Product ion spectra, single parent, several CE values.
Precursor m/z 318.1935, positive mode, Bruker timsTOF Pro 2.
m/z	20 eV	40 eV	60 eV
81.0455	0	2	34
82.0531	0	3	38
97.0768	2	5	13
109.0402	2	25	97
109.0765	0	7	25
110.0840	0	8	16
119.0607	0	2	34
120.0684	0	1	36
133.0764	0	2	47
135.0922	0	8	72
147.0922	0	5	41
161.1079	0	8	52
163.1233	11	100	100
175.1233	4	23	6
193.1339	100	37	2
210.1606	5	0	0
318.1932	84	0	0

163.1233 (C10H15N2+) becomes the base peak at high energy, while 193.1339 (C11H17N2O+) holds that role at low energy.
{"adduct": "[M+H]+", "formula": "C16H23N5O2", "smiles": "n1ccn(CC)c1C(NC(=O)c1cn[nH]c1C)C1CCOCC1"}
